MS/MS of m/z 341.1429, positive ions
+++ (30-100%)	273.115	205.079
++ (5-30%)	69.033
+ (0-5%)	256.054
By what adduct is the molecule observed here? [M+H]+. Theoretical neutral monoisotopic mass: 340.1358. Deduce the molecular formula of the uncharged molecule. C18H20N4OS. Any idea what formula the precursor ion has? C18H21N4OS+. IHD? 11. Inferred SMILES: c1c(C)cc2sc(N(CCn3cccn3)C(=O)C3CC3)nc2c1C. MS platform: Orbitrap ID-X. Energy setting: NCE 30%.
